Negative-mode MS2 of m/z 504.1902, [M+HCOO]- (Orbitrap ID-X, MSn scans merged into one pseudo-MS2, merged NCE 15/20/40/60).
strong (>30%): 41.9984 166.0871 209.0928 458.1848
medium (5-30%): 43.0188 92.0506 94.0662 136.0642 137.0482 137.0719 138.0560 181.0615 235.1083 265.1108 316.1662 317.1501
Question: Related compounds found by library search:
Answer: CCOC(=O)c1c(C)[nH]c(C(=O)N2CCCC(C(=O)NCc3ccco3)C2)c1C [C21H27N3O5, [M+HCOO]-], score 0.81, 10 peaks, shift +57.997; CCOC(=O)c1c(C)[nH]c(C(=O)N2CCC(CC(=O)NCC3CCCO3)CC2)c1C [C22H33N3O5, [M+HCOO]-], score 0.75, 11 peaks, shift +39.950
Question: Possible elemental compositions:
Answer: C24H30ClN3O4 (-1.1 ppm), C20H31FN3O6P (-3.2 ppm), C16H28F3N5O7 (-4.5 ppm); 87 CHNOPSFCl formulas within 5 ppm
Question: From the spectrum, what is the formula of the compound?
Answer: C24H30ClN3O4
Question: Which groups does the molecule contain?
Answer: ester; amide; benzene ring; piperidine; aryl chloride
Question: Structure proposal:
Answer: CCOC(=O)c1c(C)[nH]c(C(=O)N2CCC(CC(=O)NCc3ccccc3Cl)CC2)c1C
